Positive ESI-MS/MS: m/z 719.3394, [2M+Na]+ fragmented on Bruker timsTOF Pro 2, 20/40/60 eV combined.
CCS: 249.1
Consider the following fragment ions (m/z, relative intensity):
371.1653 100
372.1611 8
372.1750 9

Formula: C18H22F2N4O
Precursor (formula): C36H44F4N8NaO2+
